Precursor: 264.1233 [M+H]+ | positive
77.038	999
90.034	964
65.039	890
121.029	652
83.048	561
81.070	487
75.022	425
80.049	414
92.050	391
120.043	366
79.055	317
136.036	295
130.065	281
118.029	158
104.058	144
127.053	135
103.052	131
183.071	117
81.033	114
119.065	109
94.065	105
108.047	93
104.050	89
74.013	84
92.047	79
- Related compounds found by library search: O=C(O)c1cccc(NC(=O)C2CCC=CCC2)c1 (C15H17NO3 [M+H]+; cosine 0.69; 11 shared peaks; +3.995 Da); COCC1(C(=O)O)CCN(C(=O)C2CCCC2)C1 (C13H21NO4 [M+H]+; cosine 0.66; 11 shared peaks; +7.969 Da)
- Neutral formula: C14H17NO4
- Peak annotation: 90.034 C6H4N+, 77.038 C6H5+, 65.039 C5H5+
- Structure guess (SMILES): O=C(CCC1CCOC1)Nc1cccc(C(=O)O)c1
- Which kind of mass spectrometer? Bruker timsTOF Pro 2
- Which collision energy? 60 eV
- Collision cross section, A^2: 162.8
